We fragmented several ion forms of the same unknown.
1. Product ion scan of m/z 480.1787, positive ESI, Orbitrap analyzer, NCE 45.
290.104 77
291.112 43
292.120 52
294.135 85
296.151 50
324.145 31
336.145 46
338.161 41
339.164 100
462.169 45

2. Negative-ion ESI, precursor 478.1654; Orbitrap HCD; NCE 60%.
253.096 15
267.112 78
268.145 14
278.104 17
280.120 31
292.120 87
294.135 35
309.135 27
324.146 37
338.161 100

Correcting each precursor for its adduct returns 479.1714 from 480.1787 as [M+H]+; 479.1727 from 478.1654 as [M-H]-.
Question: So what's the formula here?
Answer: C25H26ClN5O3
Question: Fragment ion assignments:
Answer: from the [M-H]- precursor, 338.161 C18H20N5O2-, 324.146 C17H18N5O2-, 294.135 C16H16N5O-, 292.120 C16H14N5O-, 280.120 C15H14N5O-
Question: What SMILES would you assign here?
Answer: Cc1cc(N2CCOCC2)cc2[nH]c(-c3c(NCC(O)c4cccc(Cl)c4)cc[nH]c3=O)nc12
